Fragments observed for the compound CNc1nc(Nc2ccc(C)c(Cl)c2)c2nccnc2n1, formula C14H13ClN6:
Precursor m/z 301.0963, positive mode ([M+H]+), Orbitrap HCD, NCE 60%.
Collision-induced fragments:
**MAJOR [>30%]** 133.0508 [C6H5N4+]; 284.0701 [C14H11ClN5+]
**MODERATE [5-30%]** 106.0398; 142.0417 [C7H9ClN+]; 160.0617 [C7H6N5+]; 107.0728 [C7H9N+]; 125.0152 [C7H6Cl+]; 301.0966 [C14H14ClN6+]
